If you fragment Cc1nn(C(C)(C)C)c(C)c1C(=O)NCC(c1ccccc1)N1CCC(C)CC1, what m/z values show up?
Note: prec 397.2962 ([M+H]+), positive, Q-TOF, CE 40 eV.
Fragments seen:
- over 30%: 123.0557 [C6H7N2O+]
- 5 to 30%: 179.1181 [C10H15N2O+] / 242.1292 [C14H16N3O+]
- up to 5%: 298.1918 [C18H24N3O+]
Ion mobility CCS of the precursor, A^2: 208.7
